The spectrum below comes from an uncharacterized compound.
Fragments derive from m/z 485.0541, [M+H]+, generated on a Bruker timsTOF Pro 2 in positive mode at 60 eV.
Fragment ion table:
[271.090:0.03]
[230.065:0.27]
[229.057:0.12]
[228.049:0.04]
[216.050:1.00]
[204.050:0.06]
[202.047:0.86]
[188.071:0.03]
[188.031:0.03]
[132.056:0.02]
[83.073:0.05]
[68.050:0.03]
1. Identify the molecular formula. C18H16BrF3N6O2
2. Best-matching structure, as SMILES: O=C(COc1ccc(Br)cc1)N1CCN(c2cc(C(F)(F)F)nc3ncnn23)CC1
